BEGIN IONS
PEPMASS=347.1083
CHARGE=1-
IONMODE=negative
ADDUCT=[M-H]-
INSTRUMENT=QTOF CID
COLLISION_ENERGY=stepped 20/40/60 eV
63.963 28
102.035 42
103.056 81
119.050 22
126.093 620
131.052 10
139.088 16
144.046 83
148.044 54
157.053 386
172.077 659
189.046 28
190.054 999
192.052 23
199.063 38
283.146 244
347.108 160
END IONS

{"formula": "C17H20N2O4S", "smiles": "c1ccccc1-c1cc(CS(=O)(=O)CC(=O)NC2CCCC2)no1"}
